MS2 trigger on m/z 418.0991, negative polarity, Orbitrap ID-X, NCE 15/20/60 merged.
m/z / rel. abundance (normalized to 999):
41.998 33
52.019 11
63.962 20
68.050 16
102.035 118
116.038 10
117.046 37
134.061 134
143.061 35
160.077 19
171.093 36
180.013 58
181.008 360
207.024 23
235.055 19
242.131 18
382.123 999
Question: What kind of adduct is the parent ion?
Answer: [M+Cl]-
Question: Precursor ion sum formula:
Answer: C20H21ClN3O3S-
Question: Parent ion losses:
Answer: ClH (hydrogen chloride) to 382.123
Question: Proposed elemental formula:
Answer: C20H21N3O3S
Question: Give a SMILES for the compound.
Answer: Cc1ccc(C(=O)N2CCC(N=C3NS(=O)(=O)c4ccccc43)CC2)cc1
